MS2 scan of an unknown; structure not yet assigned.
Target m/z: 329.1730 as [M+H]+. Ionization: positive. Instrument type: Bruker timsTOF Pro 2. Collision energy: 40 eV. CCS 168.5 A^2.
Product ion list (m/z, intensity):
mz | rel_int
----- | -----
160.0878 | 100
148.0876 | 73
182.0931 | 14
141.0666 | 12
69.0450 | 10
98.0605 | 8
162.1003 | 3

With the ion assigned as [M+H]+, the free molecule has mass 329.1730 - 1.0073 = 328.1657.
Formula: C16H20N6O2, +2.9 ppm, RDBE 10 (one of 44 candidates at 10 ppm).
Diagnostic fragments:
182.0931 C8H12N3O2+, loss of C8H9N3
160.0878 C9H10N3+, loss of C7H11N3O2
148.0876 C8H10N3+, loss of C8H11N3O2
141.0666 C6H9N2O2+, loss of C10H12N4
98.0605 C5H8NO+, loss of C11H13N5O
69.0450 C3H5N2+, loss of C13H16N4O2
Give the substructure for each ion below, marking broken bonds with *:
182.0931 *CN1CCOCC1c1nc(C)no1
160.0878 *Cc1cnc2nc(C)cc(C)n12
148.0876 *c1cnc2nc(C)cc(C)n12
141.0666 *COCC(*)c1nc(C)no1
Taken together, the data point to Cc1cc(C)n2c(CN3CCOCC3c3nc(C)no3)cnc2n1 (C16H20N6O2).
